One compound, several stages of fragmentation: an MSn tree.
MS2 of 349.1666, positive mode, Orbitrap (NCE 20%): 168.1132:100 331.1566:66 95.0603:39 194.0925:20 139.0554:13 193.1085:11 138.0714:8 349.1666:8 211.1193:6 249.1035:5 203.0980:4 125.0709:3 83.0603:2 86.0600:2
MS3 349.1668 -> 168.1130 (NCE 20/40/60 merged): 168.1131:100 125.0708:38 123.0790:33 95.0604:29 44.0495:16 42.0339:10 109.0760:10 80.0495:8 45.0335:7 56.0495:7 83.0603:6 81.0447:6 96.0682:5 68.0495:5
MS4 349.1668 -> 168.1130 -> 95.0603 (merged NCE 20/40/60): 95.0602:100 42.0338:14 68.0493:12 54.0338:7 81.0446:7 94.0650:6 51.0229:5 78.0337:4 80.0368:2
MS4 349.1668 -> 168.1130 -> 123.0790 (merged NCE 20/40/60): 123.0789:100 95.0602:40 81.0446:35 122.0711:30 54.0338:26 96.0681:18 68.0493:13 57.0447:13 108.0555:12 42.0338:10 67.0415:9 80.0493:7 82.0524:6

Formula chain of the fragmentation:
C17H22FN4O3+ -(C9H8FNO2)-> C8H14N3O+ -(C3H7NO)-> C5H7N2+
C17H22FN4O3+ -(C9H8FNO2)-> C8H14N3O+ -(C2H5O)-> C6H9N3+
Adduct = [M+H]+
Formula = C17H21FN4O3
Smiles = Cn1cc(C2CN(C(=O)NCc3ccc(CO)c(F)c3)CCO2)cn1
